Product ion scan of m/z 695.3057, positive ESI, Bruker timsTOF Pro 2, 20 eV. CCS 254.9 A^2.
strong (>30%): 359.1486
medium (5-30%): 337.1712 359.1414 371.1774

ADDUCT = [2M+Na]+
FORMULA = C19H20N4O2
PRECURSOR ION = C38H40N8NaO4+
FRAGMENTS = 359.1486 C19H20N4NaO2+
